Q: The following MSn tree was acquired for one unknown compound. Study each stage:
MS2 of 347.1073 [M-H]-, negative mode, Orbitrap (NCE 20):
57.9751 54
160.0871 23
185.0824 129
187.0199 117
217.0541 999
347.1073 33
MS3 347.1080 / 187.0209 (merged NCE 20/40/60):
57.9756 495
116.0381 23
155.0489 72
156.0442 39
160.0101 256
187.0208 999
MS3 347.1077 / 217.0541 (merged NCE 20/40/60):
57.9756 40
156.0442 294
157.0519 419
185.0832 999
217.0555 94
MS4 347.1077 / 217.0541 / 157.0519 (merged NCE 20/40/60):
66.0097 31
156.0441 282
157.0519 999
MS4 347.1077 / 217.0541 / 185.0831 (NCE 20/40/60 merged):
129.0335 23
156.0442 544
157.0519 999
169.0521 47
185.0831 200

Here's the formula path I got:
C18H15N6S-, minus C9H10N3 gives C9H5N3S-
C18H15N6S-, minus C8H6N2 gives C10H9N4S-, minus C2H4S gives C8H5N4-
C18H15N6S-, minus C8H6N2 gives C10H9N4S-, minus S gives C10H9N4-
1. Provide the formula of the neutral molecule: C18H16N6S
2. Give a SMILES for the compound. CCn1c2ccccc2n2c(SCc3nc4ccccc4[nH]3)nnc12
